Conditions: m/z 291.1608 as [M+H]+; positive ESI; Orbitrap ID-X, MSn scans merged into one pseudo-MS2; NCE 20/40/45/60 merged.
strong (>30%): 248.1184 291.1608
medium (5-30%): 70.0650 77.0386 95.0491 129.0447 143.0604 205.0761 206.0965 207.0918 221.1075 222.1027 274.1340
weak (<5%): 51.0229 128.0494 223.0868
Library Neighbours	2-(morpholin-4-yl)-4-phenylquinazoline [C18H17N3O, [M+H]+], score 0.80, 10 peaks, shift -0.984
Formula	C18H18N4
Precursor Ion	C18H19N4+
Fragments	274.1340 C18H16N3+, 248.1184 C16H14N3+, 222.1027 C14H12N3+, 207.0918 C14H11N2+, 205.0761 C14H9N2+, 129.0447 C8H5N2+, 77.0386 C6H5+, 70.0650 C4H8N+
Rdbe	12
Smiles	c1ccc(-c2nc(N3CCNCC3)nc3ccccc23)cc1
